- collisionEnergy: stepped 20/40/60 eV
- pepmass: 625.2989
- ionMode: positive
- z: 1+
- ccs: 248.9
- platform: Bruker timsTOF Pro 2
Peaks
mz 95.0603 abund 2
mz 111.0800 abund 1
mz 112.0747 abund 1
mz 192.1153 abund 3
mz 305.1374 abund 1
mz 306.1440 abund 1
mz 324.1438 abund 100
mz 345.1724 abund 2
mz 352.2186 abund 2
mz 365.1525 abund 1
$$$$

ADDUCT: [2M+Na]+
NEUTRAL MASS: 301.1539
FORMULA: C15H19N5O2
FRAGMENTS: 324.1438 C15H19N5NaO2+
SMILES: Cc1cnn(CC(=O)N2CCCC2c2noc(C3CC3)n2)c1
